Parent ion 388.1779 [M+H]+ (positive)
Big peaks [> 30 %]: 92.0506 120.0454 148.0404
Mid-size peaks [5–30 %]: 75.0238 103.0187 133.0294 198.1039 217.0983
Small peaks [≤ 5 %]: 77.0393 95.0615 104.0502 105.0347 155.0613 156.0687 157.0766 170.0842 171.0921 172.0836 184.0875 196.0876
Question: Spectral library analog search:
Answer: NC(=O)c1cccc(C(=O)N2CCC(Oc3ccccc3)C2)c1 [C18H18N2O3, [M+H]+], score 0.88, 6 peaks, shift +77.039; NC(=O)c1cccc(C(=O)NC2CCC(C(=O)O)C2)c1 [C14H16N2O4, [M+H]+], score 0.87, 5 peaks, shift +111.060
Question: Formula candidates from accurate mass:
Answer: C11H23F6N5O3 (+0.3 ppm), C22H21N5O2 (+2.8 ppm), C16H29ClF3N3S (-4.3 ppm), C14H28F2N3O5P (-7.3 ppm); 79 CHNOPSFCl formulas within 10 ppm
Question: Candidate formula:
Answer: C22H21N5O2
Question: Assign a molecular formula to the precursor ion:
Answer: C22H22N5O2+
Question: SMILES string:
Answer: NC(=O)c1cccc(C(=O)N2CCN(c3ccnc(-c4ccccc4)n3)CC2)c1
Question: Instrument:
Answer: Bruker timsTOF Pro 2
Question: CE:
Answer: 60 eV
Question: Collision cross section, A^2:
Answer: 179.2
